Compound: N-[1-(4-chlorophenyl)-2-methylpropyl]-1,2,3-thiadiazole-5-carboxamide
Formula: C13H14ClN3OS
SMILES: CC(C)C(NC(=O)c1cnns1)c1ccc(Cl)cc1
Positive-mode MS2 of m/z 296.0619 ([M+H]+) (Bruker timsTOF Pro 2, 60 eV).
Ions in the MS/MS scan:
87.001:100[C2H3N2S+] 125.016:60 89.039:12[C7H5+] 99.001:6 103.055:3 77.039:2[C6H5+] 139.033:2
Ion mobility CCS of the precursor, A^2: 173.3
